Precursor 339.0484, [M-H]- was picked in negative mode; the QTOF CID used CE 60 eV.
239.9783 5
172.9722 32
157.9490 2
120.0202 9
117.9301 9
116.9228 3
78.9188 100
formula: C13H17BrN4O2
smiles: CCc1n[nH]c(C(=O)N2CCCC3C(=O)NCC32)c1Br
name: (4aR,7aS)-1-(4-bromo-3-ethyl-1H-pyrazole-5-carbonyl)-octahydro-1H-pyrrolo[3,4-b]pyridin-5-one
